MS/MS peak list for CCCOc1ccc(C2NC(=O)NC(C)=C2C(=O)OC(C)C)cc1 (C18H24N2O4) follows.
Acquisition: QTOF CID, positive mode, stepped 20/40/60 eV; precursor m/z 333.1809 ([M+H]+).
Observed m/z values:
(91.055,16);
(115.055,12);
(119.050,16);
(122.061,13);
(127.055,17);
(145.066,25);
(147.045,100);
(160.077,30);
(164.108,17);
(171.045,24);
(189.056,14);
(189.092,45);
(202.124,55);
(230.119,91);
(231.106,46);
(248.129,60);
(273.124,28);
(274.110,35);
(290.175,49);
(333.181,28)
Collision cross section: 189.2
